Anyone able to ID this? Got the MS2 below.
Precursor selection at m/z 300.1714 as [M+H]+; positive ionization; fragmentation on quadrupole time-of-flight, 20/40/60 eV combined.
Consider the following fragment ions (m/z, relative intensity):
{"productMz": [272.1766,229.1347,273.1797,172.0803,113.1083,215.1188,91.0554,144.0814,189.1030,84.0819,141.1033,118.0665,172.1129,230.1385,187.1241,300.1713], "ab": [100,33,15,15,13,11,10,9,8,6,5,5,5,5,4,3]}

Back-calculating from [M+H]+, 300.1714 - 1.0073 yields a neutral mass of 299.1641 Da.
10 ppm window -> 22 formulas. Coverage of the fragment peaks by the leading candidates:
C8H23FN7O2P +2.1 ppm, 86%
C17H21N3O2 +2.5 ppm, 86%
C12H21F4N3O +6.8 ppm, 75%
C10H18FN9O +7.7 ppm, 86%
Result: C17H21N3O2 (+2.5 ppm, RDBE 9). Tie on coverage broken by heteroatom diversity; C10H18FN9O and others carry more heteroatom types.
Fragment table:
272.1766 C16H22N3O+, loss of carbon monoxide (CO)
229.1347 C14H17N2O+, loss of C3H5NO
215.1188 C13H15N2O+, loss of C4H7NO
189.1030 C11H13N2O+, loss of C6H9NO
144.0814 C10H10N+, loss of C7H12N2O2
141.1033 C7H13N2O+, loss of C10H9NO
113.1083 C6H13N2+, loss of C11H9NO2
91.0554 C7H7+, loss of C10H15N3O2
84.0819 C5H10N+, loss of C12H12N2O2
Fragment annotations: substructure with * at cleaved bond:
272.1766 *NCCN(Cc1cc(-c2ccc(C)cc2)no1)C(*)CC
229.1347 *C(CC)N(*)Cc1cc(-c2ccc(C)cc2)no1
215.1188 *CCN(*)Cc1cc(-c2ccc(C)cc2)no1
189.1030 *N(*)Cc1cc(-c2ccc(C)cc2)no1
Here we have 3-ethyl-4-{[3-(4-methylphenyl)-1,2-oxazol-5-yl]methyl}piperazin-2-one, C17H21N3O2, whose SMILES is CCC1C(=O)NCCN1Cc1cc(-c2ccc(C)cc2)no1.
